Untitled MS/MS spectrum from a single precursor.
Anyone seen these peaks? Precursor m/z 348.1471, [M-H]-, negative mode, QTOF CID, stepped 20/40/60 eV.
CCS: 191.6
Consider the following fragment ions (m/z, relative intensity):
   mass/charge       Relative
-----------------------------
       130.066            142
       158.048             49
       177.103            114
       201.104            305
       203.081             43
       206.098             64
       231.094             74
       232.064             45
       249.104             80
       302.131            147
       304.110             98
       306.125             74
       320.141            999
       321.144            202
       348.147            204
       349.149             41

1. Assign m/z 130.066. C9H8N-
2. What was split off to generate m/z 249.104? C3H5N3O
3. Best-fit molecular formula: C19H19N5O2
4. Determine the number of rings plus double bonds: 13
5. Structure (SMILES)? CCNC(=O)c1ccc(NC(=O)c2ccccc2-n2ccnn2)c(C)c1
